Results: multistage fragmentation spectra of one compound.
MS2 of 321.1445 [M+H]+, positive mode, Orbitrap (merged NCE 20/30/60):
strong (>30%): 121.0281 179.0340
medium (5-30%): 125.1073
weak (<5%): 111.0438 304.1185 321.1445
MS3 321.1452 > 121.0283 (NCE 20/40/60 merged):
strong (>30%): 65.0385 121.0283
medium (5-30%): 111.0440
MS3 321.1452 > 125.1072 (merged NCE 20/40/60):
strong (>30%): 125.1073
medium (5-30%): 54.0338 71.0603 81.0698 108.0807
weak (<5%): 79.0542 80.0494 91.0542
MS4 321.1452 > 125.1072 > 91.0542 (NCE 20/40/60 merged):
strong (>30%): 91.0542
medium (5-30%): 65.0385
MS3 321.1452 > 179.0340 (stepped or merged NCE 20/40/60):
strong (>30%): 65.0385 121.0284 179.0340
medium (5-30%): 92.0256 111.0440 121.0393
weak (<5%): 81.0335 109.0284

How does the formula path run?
C16H21N2O5+ -(C9H16N2O3)-> C7H5O2+
C16H21N2O5+ -(C9H8O5)-> C7H13N2+ -(H6N2)-> C7H7+
C16H21N2O5+ -(C7H14N2O)-> C9H7O4+
Formula	C16H20N2O5
Smiles	NC(=O)C1CCCC(NC(=O)c2ccc(OCC(=O)O)cc2)C1
